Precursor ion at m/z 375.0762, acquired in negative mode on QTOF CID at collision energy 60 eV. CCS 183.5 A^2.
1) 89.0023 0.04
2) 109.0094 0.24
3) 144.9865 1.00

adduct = [M+HCOO]-
formula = C14H16ClFN2O4
smiles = COC1CC(C(N)=O)N(C(=O)COc2ccc(F)c(Cl)c2)C1
